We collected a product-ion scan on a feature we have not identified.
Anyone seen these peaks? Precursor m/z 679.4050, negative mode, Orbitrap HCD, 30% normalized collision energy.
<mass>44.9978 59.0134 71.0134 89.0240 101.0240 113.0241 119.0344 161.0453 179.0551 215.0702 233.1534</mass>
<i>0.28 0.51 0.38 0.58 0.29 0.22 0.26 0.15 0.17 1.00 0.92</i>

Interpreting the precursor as [M+HCOO]- gives M = 679.4050 - 44.9982, i.e. 634.4068 Da.
For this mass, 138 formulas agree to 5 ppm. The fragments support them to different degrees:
C33H50N10O3 +0.1 ppm, 100%
C37H59FO5S +0.1 ppm, 100%
C35H53F3N4O3 -0.3 ppm, 100%
C36H58O9 -2.0 ppm, 100%
Equal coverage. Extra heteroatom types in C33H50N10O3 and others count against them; C36H58O9 stands (-2.0 ppm, RDBE 8).
Main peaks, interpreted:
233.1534 C15H21O2-, loss of C22H38O9
101.0240 C4H5O3-, loss of C33H54O8
89.0240 C3H5O3-, loss of C34H54O8
71.0134 C3H3O2-, loss of C34H56O9
59.0134 C2H3O2-, loss of C35H56O9; acetate or sugar cross-ring ion
Substructures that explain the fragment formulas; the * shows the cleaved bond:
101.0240 *C(O)C(O)C(*)CO
71.0134 *C(O)C(*)CO
Best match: Momordicoside L (C36H58O9), SMILES CC(CC=CC(C)(C)O)C1CCC2(C)C3C(OC4OC(CO)C(O)C(O)C4O)C=C4C(CCC(O)C4(C)C)C3(C=O)CCC12C
Compound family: Lipids and lipid-like molecules > Steroids and steroid derivatives > Cucurbitacins
